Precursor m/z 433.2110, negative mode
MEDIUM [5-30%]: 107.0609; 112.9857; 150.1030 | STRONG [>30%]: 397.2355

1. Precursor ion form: [M+Cl]-
2. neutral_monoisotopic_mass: 398.2430
3. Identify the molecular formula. C21H30N6O2
4. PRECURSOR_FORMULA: C21H30ClN6O2-
5. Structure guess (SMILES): Cc1cc(N2CCN(C(=O)c3n[nH]c4c3CC(C)OC4C)CC2)nc(C(C)C)n1
6. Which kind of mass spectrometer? Orbitrap ID-X
7. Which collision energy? NCE 15/20/60 merged
